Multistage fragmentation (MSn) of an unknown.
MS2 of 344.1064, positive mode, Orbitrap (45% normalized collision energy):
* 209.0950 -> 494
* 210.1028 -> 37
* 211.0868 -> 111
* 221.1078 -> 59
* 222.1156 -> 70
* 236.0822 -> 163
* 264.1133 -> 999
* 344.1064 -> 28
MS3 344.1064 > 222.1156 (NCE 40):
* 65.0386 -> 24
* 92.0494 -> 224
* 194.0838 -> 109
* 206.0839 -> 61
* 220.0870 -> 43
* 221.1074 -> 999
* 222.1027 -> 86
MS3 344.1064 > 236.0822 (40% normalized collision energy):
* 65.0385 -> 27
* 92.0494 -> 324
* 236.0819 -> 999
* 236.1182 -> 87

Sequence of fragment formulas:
C17H18N3O3S+ -(C3H8O2S)-> C14H10N3O+
{"adduct": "[M+H]+", "formula": "C17H17N3O3S", "smiles": "CS(=O)(=O)CCC(=O)Nc1ccc(-n2cnc3ccccc32)cc1"}
